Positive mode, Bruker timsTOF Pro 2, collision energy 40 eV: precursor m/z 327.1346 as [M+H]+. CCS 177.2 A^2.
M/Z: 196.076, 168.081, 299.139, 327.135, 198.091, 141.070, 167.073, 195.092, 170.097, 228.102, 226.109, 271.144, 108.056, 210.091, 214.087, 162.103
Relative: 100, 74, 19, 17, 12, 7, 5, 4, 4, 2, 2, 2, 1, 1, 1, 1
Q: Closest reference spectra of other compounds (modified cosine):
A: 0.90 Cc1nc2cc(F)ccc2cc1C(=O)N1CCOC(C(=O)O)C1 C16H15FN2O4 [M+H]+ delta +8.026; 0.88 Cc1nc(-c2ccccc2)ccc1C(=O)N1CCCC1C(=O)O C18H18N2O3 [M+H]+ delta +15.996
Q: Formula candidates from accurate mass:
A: C13H21F3N2O2S (-0.8 ppm), C18H18N2O4 (+2.0 ppm), C12H19N6O3P (+5.2 ppm); 55 CHNOPSFCl formulas within 10 ppm
Q: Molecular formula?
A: C18H18N2O4
Q: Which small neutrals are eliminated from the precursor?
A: CO (carbon monoxide) to 299.139
Q: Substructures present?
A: carboxylic acid, amide, benzene ring, pyridine, morpholine
Q: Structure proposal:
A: Cc1nc(-c2ccccc2)ccc1C(=O)N1CCOC(C(=O)O)C1
